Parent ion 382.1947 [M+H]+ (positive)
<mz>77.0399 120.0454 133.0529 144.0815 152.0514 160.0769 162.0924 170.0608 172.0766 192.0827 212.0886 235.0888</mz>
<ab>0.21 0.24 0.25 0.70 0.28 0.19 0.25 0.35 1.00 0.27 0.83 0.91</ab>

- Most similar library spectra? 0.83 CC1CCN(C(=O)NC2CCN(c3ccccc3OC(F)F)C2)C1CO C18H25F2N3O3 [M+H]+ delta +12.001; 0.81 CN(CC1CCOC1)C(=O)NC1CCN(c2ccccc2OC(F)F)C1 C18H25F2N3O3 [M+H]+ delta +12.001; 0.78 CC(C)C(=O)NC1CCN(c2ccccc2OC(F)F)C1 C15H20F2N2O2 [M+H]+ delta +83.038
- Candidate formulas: C19H25F2N3O3 (+2.7 ppm), C15H24FN9S (+3.9 ppm), C22H24FN3O2 (+5.7 ppm); 60 CHNOPSFCl formulas within 10 ppm
- What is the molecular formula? C19H25F2N3O3
- Main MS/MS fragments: 212.0886 C11H12F2NO+
- Which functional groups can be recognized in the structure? aniline nitrogen; urea; benzene ring; pyrrolidine
- Connectivity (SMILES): O=C(NC1CCN(c2ccccc2OC(F)F)C1)N1CC2(CCCOC2)C1
- Compound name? N-{1-[2-(difluoromethoxy)phenyl]pyrrolidin-3-yl}-6-oxa-2-azaspiro[3.5]nonane-2-carboxamide
- Which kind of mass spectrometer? Bruker timsTOF Pro 2
- Energy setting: 60 eV
- CCS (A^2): 190.5
